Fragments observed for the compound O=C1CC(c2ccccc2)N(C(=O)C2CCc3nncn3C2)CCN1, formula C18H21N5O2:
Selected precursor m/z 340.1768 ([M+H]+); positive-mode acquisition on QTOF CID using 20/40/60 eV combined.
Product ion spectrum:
major, 30-100%: 340.178 / 131.050. moderate, 5-30%: 103.055 / 122.072 / 236.115 / 210.137 / 150.068. minor, 0-5%: 77.039.
